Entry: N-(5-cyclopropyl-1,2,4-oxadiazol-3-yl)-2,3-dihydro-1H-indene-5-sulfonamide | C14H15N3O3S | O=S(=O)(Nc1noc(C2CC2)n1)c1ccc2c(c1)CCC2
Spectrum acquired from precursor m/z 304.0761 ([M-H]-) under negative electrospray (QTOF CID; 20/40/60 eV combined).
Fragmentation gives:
63.9633=5
117.0718=11
133.0657=2
181.0331=100
221.0393=15
304.0772=26
Collision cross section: 174.7
